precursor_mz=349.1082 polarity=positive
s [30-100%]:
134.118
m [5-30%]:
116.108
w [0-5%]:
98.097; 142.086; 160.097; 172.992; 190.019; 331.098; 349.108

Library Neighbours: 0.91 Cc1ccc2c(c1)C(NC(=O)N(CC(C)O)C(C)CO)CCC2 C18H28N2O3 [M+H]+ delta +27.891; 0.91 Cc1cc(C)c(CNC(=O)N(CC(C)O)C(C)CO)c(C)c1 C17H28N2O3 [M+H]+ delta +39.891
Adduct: [M+H]+
Neutral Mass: 348.1007
Candidate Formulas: C15H22Cl2N2O3 (+0.5 ppm), C13H17F5O5 (+3.8 ppm), C13H19Cl2FN6 (-6.6 ppm); 104 CHNOPSFCl formulas within 10 ppm
Formula: C15H22Cl2N2O3
Fragments: 172.992 C8H7Cl2+; 160.097 C7H14NO3+; 134.118 C6H16NO2+; 116.108 C6H14NO+
Smiles: CC(O)CN(C(=O)NC(C)c1cc(Cl)ccc1Cl)C(C)CO
Instrument: Bruker timsTOF Pro 2
Collision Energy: 20 eV
Ccs: 180.2
